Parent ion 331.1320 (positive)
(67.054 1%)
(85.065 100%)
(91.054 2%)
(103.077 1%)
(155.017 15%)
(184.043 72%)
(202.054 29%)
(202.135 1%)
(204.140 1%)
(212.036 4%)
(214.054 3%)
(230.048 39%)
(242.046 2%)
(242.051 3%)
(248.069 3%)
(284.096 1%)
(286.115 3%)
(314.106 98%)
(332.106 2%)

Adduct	[M+NH4]+
Neutral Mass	313.0984
Candidate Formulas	C9H17ClF5N3O (+0.5 ppm), C14H19NO5S (-0.7 ppm), C18H11N5O (+5.8 ppm), C10H21ClN3O4P (+7.5 ppm), C8H17FN5O5P (+9.7 ppm); 45 CHNOPSFCl formulas within 10 ppm
Formula	C14H19NO5S
Smiles	Cc1ccc(S(=O)(=O)NCC(=O)OCC2CCOC2)cc1
Name	(oxolan-3-yl)methyl 2-(4-methylbenzenesulfonamido)acetate
Instrument	Bruker timsTOF Pro 2
Collision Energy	20 eV
Ccs	175.9
